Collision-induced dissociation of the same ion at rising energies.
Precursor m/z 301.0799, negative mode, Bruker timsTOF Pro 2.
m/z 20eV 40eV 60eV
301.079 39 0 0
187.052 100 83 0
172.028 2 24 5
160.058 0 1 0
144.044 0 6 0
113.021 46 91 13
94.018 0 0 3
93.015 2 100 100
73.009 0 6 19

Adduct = [M-H]-
Fragments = 187.052 C10H7N2O2-, 172.028 C9H4N2O2-, 113.021 C6H3F2-, 73.009 C6H-
Formula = C16H12F2N2O2
Smiles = CN1C(=O)Cc2cc(NC(=O)c3cc(F)ccc3F)ccc21
